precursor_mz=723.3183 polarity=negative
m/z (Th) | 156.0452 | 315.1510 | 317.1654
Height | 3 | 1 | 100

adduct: [2M-H]-
formula: C22H22N2O3
fragments: 317.1654 C21H21N2O-, 156.0452 C10H6NO-
smiles: C1CN(C(=O)Cc2c[nH]c3ccccc23)CCC1(C(=O)O)c1ccccc1
instrument: Bruker timsTOF Pro 2
collision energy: 60 eV
ccs: 264.7
